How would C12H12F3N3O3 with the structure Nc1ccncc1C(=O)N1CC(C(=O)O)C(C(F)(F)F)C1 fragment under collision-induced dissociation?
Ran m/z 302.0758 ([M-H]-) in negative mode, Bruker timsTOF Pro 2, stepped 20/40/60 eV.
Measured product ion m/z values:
Peak m/z & RelativeIntensity \\
118.0408 & 1000 \\
136.0512 & 623 \\
146.0357 & 155 \\
198.0680 & 458 \\
218.0737 & 203 \\
238.0801 & 213 \\
282.0700 & 146 \\
302.0773 & 902 \\
Collision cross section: 158.6
